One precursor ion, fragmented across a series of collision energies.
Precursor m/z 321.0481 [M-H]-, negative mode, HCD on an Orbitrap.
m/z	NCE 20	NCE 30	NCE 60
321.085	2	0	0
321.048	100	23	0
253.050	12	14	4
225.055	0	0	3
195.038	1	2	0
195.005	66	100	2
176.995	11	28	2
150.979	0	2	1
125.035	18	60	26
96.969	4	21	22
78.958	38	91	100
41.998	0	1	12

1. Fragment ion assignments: 125.035 C5H5N2O2-; 41.998 CNO-
2. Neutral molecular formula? C10H15N2O8P
3. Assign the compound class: Nucleosides, nucleotides, and analogues > Pyrimidine nucleotides
4. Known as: 5'-Thymidylic acid
5. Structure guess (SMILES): Cc1cn(C2CC(O)C(COP(=O)(O)O)O2)c(=O)[nH]c1=O
6. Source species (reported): Homo sapiens, Escherichia coli
